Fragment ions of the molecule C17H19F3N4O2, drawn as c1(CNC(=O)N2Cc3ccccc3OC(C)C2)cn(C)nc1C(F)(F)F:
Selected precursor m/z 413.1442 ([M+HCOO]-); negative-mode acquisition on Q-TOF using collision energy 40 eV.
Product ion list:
high, >30%	162.093 [C10H12NO-]	204.039 [C7H5F3N3O-]
mid, 5-30%	106.043
CCS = 191.4
